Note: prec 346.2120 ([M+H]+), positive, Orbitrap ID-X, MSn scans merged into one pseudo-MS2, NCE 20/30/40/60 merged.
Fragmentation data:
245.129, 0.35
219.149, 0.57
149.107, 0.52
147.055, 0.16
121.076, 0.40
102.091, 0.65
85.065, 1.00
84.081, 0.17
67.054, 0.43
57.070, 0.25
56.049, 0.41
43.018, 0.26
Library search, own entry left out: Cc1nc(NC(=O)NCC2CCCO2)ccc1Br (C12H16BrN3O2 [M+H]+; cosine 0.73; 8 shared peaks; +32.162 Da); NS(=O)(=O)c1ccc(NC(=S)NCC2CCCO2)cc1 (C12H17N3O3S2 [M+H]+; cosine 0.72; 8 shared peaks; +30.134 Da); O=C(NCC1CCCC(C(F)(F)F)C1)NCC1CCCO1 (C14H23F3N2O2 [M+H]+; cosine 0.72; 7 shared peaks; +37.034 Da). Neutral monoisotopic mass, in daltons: 345.2052. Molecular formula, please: C19H27N3O3. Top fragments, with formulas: 245.129 C14H17N2O2+, 219.149 C13H19N2O+, 149.107 C9H13N2+, 121.076 C7H9N2+, 102.091 C5H12NO+, 85.065 C5H9O+, 67.054 C5H7+, 56.049 C3H6N+. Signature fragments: 57.070 = butyl cation. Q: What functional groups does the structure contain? amide, urea, benzene ring. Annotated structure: CC(C)C(=O)N1CCCc2ccc(NC(=O)NCC3CCCO3)cc21.
